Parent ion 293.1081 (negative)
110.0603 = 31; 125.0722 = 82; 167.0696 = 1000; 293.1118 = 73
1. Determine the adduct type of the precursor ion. [M-H]-
2. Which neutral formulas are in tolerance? C13H24ClO3P (+0.7 ppm), C13H18N4O2S (+1.1 ppm), C8H18F4N4OS (+5.5 ppm); 31 CHNOPSFCl formulas within 10 ppm
3. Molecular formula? C13H18N4O2S
4. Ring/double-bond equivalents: 7
5. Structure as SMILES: CC(C)c1cc(NC(=O)NC(C)(C)c2nccs2)no1
6. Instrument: Bruker timsTOF Pro 2
7. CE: 20 eV
8. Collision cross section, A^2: 198.1
